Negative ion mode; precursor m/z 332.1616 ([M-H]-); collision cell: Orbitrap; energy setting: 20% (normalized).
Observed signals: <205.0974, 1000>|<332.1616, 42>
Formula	C17H23N3O4
Rdbe	8
Smiles	COC(=O)N1CCc2ccc(NC(=O)NC3CCOCC3)cc2C1
